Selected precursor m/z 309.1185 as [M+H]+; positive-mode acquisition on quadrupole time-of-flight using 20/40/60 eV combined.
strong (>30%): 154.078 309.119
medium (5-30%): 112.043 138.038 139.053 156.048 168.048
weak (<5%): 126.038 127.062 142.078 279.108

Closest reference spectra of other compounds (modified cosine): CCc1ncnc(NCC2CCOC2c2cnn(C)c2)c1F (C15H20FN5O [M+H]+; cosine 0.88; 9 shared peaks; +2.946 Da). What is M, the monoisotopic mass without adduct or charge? 308.1107. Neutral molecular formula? C14H17FN4OS. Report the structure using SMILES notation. N(CCc1nc2c(s1)COCC2)c1ncnc(CC)c1F. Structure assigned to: 6-ethyl-5-fluoro-N-(2-{4H,6H,7H-pyrano[4,3-d][1,3]thiazol-2-yl}ethyl)pyrimidin-4-amine.
